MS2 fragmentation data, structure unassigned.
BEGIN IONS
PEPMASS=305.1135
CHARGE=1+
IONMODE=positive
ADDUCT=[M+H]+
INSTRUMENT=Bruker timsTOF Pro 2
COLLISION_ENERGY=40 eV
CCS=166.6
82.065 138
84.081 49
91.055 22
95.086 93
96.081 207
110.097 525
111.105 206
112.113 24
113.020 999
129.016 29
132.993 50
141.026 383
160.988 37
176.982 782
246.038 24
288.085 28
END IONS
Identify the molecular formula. C13H18F2N2O2S
Give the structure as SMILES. CC(N)C1CCCCN1S(=O)(=O)c1ccc(F)c(F)c1
